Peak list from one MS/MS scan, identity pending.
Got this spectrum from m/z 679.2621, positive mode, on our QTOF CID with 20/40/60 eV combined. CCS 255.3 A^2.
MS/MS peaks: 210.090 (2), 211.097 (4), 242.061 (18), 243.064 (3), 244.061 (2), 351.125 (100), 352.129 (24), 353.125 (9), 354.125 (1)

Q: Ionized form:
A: [2M+Na]+
Q: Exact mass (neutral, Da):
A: 328.1358
Q: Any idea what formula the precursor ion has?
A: C34H40N8NaO2S2+
Q: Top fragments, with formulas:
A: 351.125 C17H20N4NaOS+; 242.061 C12H13NNaOS+
Q: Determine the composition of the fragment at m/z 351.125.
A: C17H20N4NaOS+
Q: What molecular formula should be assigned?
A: C17H20N4OS
Q: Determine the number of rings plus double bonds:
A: 10
Q: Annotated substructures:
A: lactam; thioether; benzene ring
Q: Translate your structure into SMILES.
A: Cc1ccc(N2CCCC(Sc3nncn3C3CC3)C2=O)cc1
